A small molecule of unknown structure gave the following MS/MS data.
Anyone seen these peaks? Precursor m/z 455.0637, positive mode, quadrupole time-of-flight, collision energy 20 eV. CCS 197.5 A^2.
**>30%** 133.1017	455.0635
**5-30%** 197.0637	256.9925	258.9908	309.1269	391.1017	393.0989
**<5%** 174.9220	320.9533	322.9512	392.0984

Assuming [M+H]+, subtracting the adduct gives 455.0637 - 1.0073 = 454.0564 Da for the neutral.
The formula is C19H23BrN2O4S (+0.5 ppm, RDBE 9).
With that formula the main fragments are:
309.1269 C15H21N2O3S+, loss of C4H3BrO
256.9925 C9H10BrN2O2+, loss of C10H14O2S
197.0637 C10H13O2S+, loss of C9H11BrN2O2
133.1017 C10H13+, loss of C9H11BrN2O4S
Fragments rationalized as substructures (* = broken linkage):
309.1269 *C(=O)N1CCN(S(=O)(=O)c2c(C)c(C)cc(C)c2C)CC1
256.9925 *N1CCN(C(=O)c2ccc(Br)o2)CC1
197.0637 *S(=O)(=O)c1c(C)c(C)cc(C)c1C
133.1017 *c1c(C)c(C)cc(C)c1C
Record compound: 1-(5-bromofuran-2-carbonyl)-4-(2,3,5,6-tetramethylbenzenesulfonyl)piperazine [C19H23BrN2O4S] Cc1cc(C)c(C)c(S(=O)(=O)N2CCN(C(=O)c3ccc(Br)o3)CC2)c1C
